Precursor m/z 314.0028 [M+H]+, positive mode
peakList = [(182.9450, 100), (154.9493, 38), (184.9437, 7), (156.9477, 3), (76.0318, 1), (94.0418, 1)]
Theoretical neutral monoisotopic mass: 312.9950. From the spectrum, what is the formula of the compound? C12H12BrNO4. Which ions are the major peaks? 182.9450 C7H4BrO+, 154.9493 C6H4Br+. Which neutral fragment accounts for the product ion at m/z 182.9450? C5H9NO3. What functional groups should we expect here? carboxylic acid; amide; benzene ring; morpholine; aryl bromide. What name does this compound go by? 4-(2-bromobenzoyl)morpholine-3-carboxylic acid. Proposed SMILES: O=C(O)C1COCCN1C(=O)c1ccccc1Br. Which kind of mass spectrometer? Bruker timsTOF Pro 2. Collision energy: 40 eV. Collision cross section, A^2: 154.7.
